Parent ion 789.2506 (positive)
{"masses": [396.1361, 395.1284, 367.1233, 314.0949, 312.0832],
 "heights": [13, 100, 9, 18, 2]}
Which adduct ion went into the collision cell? [2M+H]+
Neutral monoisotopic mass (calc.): 394.1212
Composition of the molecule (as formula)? C19H18N6O2S
Precursor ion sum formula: C38H37N12O4S2+
MS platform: Bruker timsTOF Pro 2
CE: 40 eV
CCS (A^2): 286.9
